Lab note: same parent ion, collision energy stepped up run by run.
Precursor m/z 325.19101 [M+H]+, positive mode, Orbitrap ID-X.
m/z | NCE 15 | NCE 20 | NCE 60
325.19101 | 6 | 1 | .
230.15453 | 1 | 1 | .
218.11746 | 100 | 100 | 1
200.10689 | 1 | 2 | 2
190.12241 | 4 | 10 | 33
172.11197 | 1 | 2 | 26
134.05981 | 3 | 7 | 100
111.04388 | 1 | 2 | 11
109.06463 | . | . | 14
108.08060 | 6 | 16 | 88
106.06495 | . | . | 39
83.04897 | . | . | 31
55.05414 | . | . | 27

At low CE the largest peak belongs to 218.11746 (C13H16NO2+); by high CE, 134.05981 (C8H8NO+) is largest.
Question: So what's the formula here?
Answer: C20H24N2O2
Question: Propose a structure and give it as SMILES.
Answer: Cc1cccc(NC(=O)CCCCC(=O)Nc2cccc(C)c2)c1
